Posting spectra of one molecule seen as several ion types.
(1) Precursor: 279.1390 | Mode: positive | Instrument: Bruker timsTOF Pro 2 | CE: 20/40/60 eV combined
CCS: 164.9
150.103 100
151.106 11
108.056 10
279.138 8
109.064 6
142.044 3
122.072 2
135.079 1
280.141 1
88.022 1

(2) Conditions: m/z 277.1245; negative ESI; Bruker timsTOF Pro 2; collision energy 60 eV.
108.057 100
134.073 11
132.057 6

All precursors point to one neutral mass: 278.1317 from 279.1390 as [M+H]+; 278.1318 from 277.1245 as [M-H]-.
What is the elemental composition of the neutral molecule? C12H18N6S. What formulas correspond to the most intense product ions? from the [M-H]- precursor, 134.073 C7H8N3-, 132.057 C7H6N3-, 108.057 C5H6N3-. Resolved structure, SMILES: CCc1nsc(NCCc2nnc3n2CCCC3)n1. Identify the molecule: 3-ethyl-N-(2-{5H,6H,7H,8H-[1,2,4]triazolo[4,3-a]pyridin-3-yl}ethyl)-1,2,4-thiadiazol-5-amine.
